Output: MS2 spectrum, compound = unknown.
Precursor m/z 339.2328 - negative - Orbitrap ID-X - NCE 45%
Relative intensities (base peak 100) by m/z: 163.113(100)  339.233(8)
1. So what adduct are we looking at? [M-H]-
2. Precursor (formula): C23H31O2-
3. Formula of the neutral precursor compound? C23H32O2
4. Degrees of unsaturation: 8
5. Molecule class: Benzenoids > Benzene and substituted derivatives
6. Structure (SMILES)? CC(C)(C)c1cc(C)cc(Cc2cc(C)cc(C(C)(C)C)c2O)c1O
7. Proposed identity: Antioxidant 2246
8. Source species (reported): Aspergillus fumigatus
